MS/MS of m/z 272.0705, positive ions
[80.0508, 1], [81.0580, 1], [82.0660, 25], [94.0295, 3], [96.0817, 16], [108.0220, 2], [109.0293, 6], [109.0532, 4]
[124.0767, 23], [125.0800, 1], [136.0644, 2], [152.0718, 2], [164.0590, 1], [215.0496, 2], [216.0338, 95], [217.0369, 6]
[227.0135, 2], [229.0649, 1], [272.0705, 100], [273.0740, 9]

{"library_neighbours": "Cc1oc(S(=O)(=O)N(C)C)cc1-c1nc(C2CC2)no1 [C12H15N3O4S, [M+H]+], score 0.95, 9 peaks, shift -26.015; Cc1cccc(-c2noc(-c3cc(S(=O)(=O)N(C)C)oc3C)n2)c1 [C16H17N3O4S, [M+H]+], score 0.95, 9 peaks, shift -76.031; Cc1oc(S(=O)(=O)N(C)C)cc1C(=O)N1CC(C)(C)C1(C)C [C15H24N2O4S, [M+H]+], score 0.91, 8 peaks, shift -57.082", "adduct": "[M+H]+", "formula": "C10H13N3O4S", "groups": "sulfonamide; furan", "smiles": "Cc1noc(-c2cc(S(=O)(=O)N(C)C)oc2C)n1", "instrument": "Bruker timsTOF Pro 2", "collision_energy": "20/40/60 eV combined", "ccs": "162.8"}
